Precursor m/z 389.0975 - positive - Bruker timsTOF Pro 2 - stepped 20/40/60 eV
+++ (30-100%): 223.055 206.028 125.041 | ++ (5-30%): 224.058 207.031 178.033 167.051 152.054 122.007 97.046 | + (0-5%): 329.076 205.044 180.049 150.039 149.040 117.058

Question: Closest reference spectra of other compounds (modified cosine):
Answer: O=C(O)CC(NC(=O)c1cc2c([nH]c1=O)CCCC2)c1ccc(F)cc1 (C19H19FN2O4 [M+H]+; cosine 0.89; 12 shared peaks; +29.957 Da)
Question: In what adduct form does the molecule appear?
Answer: [M+H]+
Question: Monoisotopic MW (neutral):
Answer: 388.0893
Question: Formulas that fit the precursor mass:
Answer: C13H20Cl2F6N2 (-1.4 ppm), C19H17FN2O4S (+2.4 ppm), C12H12ClF3N10 (+3.9 ppm), C16H25Cl2F2O2P (-9.0 ppm); 183 CHNOPSFCl formulas within 10 ppm
Question: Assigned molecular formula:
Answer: C19H17FN2O4S
Question: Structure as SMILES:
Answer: CC1Sc2ccc(C(=O)NC(CC(=O)O)c3ccc(F)cc3)cc2NC1=O
